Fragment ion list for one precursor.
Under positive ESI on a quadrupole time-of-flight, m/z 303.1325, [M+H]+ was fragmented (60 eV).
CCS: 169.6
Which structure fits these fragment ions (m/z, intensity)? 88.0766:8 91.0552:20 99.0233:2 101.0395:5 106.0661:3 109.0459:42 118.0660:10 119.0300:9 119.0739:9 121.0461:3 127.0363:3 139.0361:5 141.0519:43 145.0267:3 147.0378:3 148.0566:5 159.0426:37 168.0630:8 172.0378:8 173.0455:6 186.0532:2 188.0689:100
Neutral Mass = 302.1242
Precursor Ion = C14H18F3N2O2+
Formula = C14H17F3N2O2
Rdbe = 6
Groups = amide, aniline nitrogen, benzene ring, morpholine, trifluoromethyl
Smiles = Cc1ccc(NCC(=O)N2CCOCC2)cc1C(F)(F)F
